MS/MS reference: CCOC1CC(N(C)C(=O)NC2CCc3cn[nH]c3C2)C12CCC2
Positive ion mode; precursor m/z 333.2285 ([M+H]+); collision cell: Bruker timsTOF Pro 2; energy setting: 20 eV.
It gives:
93.070: 0.06 / 111.081: 0.02 / 124.113: 0.13 / 139.112: 0.03 / 170.154: 1.00 / 333.230: 0.15
